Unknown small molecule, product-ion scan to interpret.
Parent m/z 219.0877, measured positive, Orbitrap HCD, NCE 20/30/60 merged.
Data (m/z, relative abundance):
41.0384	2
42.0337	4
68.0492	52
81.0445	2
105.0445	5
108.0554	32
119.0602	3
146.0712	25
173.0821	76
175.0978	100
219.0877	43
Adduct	[M+H]+
Neutral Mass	218.0804
Formula	C10H10N4O2
Rdbe	8
Groups	carboxylic acid, pyrazole, pyrimidine
Smiles	Cc1cnc(-c2ccn(C)n2)nc1C(=O)O
